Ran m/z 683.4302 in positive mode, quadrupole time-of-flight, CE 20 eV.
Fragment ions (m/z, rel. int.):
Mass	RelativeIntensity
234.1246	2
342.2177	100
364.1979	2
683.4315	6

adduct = [2M+H]+
formula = C20H27N3O2
smiles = O=C(NCCC1=CCCCC1)NCc1cccc(NC(=O)C2CC2)c1
